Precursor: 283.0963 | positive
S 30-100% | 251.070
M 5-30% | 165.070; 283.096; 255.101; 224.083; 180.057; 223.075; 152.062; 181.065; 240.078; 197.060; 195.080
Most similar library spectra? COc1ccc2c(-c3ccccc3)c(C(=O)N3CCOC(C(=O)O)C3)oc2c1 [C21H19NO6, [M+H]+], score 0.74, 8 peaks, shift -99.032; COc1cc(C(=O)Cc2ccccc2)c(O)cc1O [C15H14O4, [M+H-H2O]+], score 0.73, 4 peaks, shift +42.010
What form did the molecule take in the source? [M+H-H2O]+
Which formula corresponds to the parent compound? C17H16O5
Identify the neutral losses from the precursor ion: CO (carbon monoxide) to 255.101; CH4O (methanol) to 251.070
Identify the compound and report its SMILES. COc1cccc(C(O)C2OC(=O)c3ccccc32)c1OC
Instrument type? Orbitrap ID-X
Energy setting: stepped or merged NCE 20/30/60
